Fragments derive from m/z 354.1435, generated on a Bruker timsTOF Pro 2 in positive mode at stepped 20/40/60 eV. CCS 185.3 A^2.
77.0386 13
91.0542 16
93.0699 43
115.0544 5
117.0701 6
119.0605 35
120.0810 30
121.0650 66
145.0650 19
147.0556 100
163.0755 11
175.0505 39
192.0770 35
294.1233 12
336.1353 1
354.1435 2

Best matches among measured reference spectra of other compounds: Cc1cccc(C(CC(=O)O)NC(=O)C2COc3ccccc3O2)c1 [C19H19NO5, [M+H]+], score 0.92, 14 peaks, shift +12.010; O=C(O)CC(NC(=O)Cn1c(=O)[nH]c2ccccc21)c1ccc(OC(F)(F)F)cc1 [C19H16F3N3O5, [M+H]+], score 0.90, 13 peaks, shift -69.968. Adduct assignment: [M+H]+. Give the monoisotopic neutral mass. 353.1376. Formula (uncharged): C19H19N3O4. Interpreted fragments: 192.0770 C9H10N3O2+, 175.0505 C9H7N2O2+, 147.0556 C8H7N2O+, 145.0650 C10H9O+, 121.0650 C8H9O+, 120.0810 C8H10N+, 119.0605 C7H7N2+, 93.0699 C7H9+. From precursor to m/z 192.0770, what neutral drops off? C10H10O2. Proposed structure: c1ccc2[nH]c(=O)n(CC(=O)NC(CC(=O)O)c3ccccc3C)c2c1.
